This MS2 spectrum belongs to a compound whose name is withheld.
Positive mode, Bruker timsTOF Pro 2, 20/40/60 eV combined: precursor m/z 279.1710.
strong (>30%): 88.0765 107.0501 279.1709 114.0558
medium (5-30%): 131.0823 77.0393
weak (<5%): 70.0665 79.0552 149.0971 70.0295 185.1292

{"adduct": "[M+H]+", "formula": "C15H22N2O3", "smiles": "CC(CCc1ccc(O)cc1)NC(=O)N1CCOCC1"}
